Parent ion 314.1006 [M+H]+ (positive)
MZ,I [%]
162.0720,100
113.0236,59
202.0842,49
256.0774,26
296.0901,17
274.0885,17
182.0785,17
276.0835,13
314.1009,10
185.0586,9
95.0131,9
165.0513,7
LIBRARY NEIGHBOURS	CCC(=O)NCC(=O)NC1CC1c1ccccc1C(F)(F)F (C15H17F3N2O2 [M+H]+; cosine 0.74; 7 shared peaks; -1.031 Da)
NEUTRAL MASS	313.0926
FORMULA	C15H14F3NO3
FRAGMENTS	296.0901 C15H13F3NO2+, 276.0835 C15H12F2NO2+, 274.0885 C15H13FNO3+, 256.0774 C15H11FNO2+, 202.0842 C10H11F3N+, 165.0513 C10H7F2+, 113.0236 C5H5O3+, 95.0131 C5H3O2+
SMILES	O=C(O)C1(C(=O)NC2CC2c2ccccc2C(F)(F)F)CC1
INSTRUMENT	Bruker timsTOF Pro 2
COLLISION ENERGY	20 eV
CCS	163.8
